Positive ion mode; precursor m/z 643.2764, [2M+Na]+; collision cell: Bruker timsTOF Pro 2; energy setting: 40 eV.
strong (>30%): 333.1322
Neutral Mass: 310.1430
Formula: C17H18N4O2
Fragments: 333.1322 C17H18N4NaO2+
